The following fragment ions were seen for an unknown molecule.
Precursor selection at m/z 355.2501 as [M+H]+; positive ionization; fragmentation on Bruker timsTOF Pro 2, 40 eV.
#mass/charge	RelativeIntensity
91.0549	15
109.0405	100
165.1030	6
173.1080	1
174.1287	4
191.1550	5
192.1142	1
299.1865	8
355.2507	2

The [M+H]+ assignment implies a neutral mass of 355.2501 - 1.0073 = 354.2428 Da.
Formula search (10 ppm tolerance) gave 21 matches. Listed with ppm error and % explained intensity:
C18H31FN4O2 -0.8 ppm, 93%
C19H35N2O2P -2.2 ppm, 93%
C21H30N4O +2.4 ppm, 94%
C18H34N4OS -7.1 ppm, 93%
Consensus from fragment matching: C21H30N4O (+2.4 ppm error, RDBE 9).
Fragments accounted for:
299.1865 C17H23N4O+, loss of butene (C4H8)
191.1550 C12H19N2+, loss of C9H12N2O
174.1287 C12H16N+, loss of C9H15N3O
165.1030 C9H13N2O+, loss of C12H18N2
109.0405 C5H5N2O+, loss of C16H26N2
91.0549 C7H7+, loss of C14H24N4O; benzyl/tropylium
These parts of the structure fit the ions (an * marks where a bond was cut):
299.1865 *n1ncc(C(=O)NC2CC(C)N(Cc3ccccc3)C2)c1C
191.1550 *NC1CC(C)N(Cc2ccccc2)C1
174.1287 *C1CC(C)N(Cc2ccccc2)C1
165.1030 *C(=O)c1cnn(C(C)(C)C)c1C
Record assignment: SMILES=C(C)(C)(C)n1ncc(C(=O)NC2CC(C)N(Cc3ccccc3)C2)c1C; formula=C21H30N4O
